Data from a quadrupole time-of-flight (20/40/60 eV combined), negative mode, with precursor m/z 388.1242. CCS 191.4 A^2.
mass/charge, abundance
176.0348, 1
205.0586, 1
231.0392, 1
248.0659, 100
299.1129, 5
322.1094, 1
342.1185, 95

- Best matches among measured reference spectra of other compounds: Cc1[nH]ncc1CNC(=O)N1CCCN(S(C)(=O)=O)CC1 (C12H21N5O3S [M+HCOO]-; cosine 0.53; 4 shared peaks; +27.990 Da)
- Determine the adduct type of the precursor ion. [M+HCOO]-
- Neutral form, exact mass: 343.1256
- What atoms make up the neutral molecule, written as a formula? C14H16F3N5O2
- Assign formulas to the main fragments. 342.1185 C14H15F3N5O2-, 248.0659 C9H9F3N3O2-
- What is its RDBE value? 8
- Detected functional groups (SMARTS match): urea, pyridine, pyrazole, trifluoromethyl
- Title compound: 3-[(3-methyl-1H-pyrazol-4-yl)methyl]-1-{[2-(2,2,2-trifluoroethoxy)pyridin-4-yl]methyl}urea
- Inferred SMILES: n1ccc(CNC(=O)NCc2c[nH]nc2C)cc1OCC(F)(F)F
